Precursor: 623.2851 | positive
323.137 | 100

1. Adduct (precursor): [2M+Na]+
2. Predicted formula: C17H20N2O3
3. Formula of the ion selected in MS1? C34H40N4NaO6+
4. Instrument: Bruker timsTOF Pro 2
5. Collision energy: 40 eV
6. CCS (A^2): 242.0
